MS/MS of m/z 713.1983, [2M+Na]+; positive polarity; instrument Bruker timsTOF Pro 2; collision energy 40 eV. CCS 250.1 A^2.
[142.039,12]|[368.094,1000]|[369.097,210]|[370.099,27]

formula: C16H13F2N5O2
precursor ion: C32H26F4N10NaO4+
rdbe: 12
groups: amide; benzene ring; imidazole; aryl fluoride
smiles: n1ccn2ccnc2c1C(=O)NCCNC(=O)c1ccc(F)cc1F
